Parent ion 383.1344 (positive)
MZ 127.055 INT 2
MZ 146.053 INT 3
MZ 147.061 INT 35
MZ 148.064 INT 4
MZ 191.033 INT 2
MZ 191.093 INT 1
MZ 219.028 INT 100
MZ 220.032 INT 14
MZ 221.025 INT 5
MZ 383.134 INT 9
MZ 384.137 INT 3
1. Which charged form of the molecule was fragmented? [M+H]+
2. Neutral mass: 382.1264
3. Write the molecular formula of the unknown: C20H19FN4OS
4. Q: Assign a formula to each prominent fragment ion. 219.028 C12H8FOS+
5. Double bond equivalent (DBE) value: 13
6. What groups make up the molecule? amide, benzene ring, piperazine, thiophene, pyrimidine, aryl fluoride
7. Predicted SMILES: c1(-c2sc(C(=O)N3CCN(c4ncccn4)CC3)cc2C)ccc(F)cc1
8. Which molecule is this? 2-{4-[5-(4-fluorophenyl)-4-methylthiophene-2-carbonyl]piperazin-1-yl}pyrimidine
9. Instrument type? Bruker timsTOF Pro 2
10. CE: stepped 20/40/60 eV
11. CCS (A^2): 191.2
